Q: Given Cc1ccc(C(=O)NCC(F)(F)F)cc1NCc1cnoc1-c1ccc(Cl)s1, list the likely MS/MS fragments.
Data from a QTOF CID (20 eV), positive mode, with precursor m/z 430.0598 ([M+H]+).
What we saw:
# above 30% of base peak
331.031 [C16H12ClN2O2S+]
# 5-30%
108.080 [C7H10N+], 197.979, 233.093, 430.058 [C18H16ClF3N3O2S+]
# below 5%
80.013 [C4H2NO+], 108.083, 260.121, 333.124
Ion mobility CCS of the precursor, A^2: 206.6
